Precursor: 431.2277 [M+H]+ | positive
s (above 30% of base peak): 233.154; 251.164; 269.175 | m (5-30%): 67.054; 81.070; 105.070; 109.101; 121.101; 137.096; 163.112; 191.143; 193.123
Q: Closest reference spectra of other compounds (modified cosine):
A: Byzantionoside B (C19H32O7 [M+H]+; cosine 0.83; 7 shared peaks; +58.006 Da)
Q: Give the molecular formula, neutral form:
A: C21H34O9
Q: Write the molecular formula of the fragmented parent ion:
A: C21H35O9+
Q: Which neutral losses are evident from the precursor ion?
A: C6H10O5 (an anhydrohexose) to 269.175, C6H12O6 (a hexose) to 251.164
Q: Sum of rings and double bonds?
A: 5
Q: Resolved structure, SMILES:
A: CC1=C2CC(O)(C(C)(C)O)C(OC3OC(CO)C(O)C(O)C3O)CC(C)C2CC1=O
Q: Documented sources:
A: Gardenia jasminoides
Q: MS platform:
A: Orbitrap ID-X, MSn scans merged into one pseudo-MS2
Q: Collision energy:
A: merged NCE 15/20/40/60
